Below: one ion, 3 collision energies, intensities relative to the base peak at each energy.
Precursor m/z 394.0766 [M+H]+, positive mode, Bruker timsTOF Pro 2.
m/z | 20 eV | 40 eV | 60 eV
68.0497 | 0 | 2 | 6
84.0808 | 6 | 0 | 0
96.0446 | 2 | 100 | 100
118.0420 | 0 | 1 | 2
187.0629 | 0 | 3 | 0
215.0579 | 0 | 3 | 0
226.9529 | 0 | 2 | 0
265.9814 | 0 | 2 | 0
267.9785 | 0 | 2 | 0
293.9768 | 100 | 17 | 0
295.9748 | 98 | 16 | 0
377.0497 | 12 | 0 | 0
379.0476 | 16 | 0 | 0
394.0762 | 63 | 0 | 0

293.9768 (C12H9BrNO3+) dominates at low energy and 96.0446 (C5H6NO+) at high energy.
Formula	C17H20BrN3O3
Smiles	Cc1cc(COc2ccc(C(=O)N3CCC(N)CC3)cc2Br)on1
